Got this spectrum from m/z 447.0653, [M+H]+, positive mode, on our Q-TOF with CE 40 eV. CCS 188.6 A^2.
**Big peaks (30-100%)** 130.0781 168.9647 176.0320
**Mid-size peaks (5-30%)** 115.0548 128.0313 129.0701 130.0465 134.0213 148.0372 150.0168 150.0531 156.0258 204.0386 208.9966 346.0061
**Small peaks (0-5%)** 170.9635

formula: C17H18BrF3N4O2
smiles: O=C(NCC(CO)Cc1ccc(Br)cc1)c1nnn(C2CC2)c1C(F)(F)F
